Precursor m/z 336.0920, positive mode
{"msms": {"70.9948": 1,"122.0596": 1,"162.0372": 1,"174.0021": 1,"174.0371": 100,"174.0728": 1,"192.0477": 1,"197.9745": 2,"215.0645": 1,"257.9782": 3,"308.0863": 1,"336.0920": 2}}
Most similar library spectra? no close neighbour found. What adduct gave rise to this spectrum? [M+H]+. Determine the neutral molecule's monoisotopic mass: 335.0841. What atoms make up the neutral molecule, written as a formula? C17H13N5OS. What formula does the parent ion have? C17H14N5OS+. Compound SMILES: c1ccc(-c2nc(COc3cccc(-n4cnnn4)c3)cs2)cc1. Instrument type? Orbitrap ID-X. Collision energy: 15% (normalized).
